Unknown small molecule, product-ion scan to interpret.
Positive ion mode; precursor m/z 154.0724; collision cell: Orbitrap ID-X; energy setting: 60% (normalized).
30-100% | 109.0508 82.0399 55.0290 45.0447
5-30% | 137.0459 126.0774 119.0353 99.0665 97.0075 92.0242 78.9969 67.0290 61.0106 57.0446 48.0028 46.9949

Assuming [M+H]+, what neutral mass results? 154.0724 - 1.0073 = 153.0651 Da.
Only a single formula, C5H7N5O, lies within 5 ppm of the measured mass (+0.4 ppm, RDBE 5).
Peak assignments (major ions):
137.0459 C5H5N4O+, loss of ammonia (H3N)
126.0774 C4H8N5+, loss of carbon monoxide (CO)
119.0353 C5H3N4+, loss of H5NO
109.0508 C4H5N4+, loss of formamide (or NH3 + CO) (CH3NO)
92.0242 C4H2N3+, loss of CH6N2O
Pieces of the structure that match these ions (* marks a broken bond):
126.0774 *Nc1c(N)ncnc1N
109.0508 *c1c(N)ncnc1N
Answer: C5H7N5O, c1(N)ncnc(N)c1NC=O
So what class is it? Diazines / Pyrimidines and pyrimidine derivatives
